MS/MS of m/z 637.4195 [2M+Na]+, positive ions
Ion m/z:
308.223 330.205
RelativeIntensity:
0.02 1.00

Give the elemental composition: C18H29NO3. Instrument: Bruker timsTOF Pro 2. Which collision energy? 20 eV. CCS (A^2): 246.6.
